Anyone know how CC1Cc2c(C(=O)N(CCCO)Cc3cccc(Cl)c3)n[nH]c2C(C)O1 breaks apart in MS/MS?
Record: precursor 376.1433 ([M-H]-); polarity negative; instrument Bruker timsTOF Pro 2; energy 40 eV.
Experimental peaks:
# large (>30%)
107.0607 [C6H7N2-], 237.0904, 274.0750 [C14H13ClN3O-], 332.1166 [C17H19ClN3O2-]
# medium (5-30%)
138.0114 [C7H5ClN-], 151.0515 [C7H7N2O2-], 151.0874 [C8H11N2O-], 273.0669, 281.1162, 318.1014 [C16H17ClN3O2-], 376.1423 [C19H23ClN3O3-]
Ion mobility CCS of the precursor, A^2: 197.0
